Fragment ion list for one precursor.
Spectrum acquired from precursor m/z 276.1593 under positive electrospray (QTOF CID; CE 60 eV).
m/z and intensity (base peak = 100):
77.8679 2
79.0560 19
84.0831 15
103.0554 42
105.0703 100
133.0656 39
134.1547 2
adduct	[M+H]+
formula	C16H21NO3
smiles	O=C(CC1CCOc2ccccc21)N1CCCC1CO
